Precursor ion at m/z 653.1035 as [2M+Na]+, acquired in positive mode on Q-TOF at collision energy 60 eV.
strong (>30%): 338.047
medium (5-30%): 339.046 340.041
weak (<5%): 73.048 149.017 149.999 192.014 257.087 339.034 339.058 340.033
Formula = C16H13NO4S
Fragments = 338.047 C16H13NNaO4S+
Smiles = COc1ccc(OC(=O)c2nc(-c3cccs3)oc2C)cc1
Name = 4-methoxyphenyl 5-methyl-2-(thiophen-2-yl)-1,3-oxazole-4-carboxylate
